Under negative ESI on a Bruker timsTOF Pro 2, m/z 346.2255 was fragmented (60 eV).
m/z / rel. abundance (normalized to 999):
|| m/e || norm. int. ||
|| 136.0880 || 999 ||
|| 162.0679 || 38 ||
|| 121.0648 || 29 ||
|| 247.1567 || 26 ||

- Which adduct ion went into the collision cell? [M-H]-
- Possible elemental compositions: C18H29N5O2 (+1.9 ppm), C18H37NOS2 (+3.2 ppm), C13H30ClN9 (+4.3 ppm), C13H29F4N5O (+5.6 ppm), C18H34FNO2S (+9.6 ppm); 14 CHNOPSFCl formulas within 10 ppm
- Formula: C18H29N5O2
- Precursor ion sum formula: C18H28N5O2-
- Which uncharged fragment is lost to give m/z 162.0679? C10H20N2O
- Functional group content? amide; urea; piperidine; pyrazole
- Give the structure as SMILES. Cc1c(C2CC2)n[nH]c1NC(=O)C1CCCN(C(=O)NCC(C)C)C1
